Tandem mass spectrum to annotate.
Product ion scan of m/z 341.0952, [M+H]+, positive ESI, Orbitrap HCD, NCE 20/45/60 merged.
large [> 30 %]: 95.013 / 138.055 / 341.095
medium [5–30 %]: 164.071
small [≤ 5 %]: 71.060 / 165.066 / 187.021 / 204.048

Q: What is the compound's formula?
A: C18H16N2O3S
Q: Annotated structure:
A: N1(C(=O)c2ccco2)CCN(c2csc3ccccc3c2=O)CC1
